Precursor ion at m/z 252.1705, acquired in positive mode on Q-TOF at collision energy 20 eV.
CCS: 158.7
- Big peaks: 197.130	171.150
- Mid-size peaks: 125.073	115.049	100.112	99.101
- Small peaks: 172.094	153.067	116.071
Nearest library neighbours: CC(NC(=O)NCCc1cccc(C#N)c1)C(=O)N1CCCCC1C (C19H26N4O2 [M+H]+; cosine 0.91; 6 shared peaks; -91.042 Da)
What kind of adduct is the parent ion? [M+H]+
Give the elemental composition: C13H21N3O2
Which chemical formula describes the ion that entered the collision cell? C13H22N3O2+
Peak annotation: 197.130 C10H17N2O2+, 171.150 C9H19N2O+, 100.112 C6H14N+
Name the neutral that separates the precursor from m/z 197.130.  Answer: C3H5N
Q: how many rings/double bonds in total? 5
Any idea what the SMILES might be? N1(C(=O)C(C)NC(=O)NCC#C)CCCCC1C
